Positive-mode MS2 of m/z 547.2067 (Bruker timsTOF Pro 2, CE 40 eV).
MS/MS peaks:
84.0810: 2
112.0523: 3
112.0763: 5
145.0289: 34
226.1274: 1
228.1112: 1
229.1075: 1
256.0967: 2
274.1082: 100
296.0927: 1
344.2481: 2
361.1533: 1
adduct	[2M+H]+
neutral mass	273.1001
formula	C15H15NO4
fragments	274.1082 C15H16NO4+; 145.0289 C9H5O2+; 112.0763 C6H10NO+
groups	carboxylic acid; amide; benzene ring; piperidine; furan
smiles	O=C(O)C1CCN(C(=O)c2coc3ccccc23)CC1
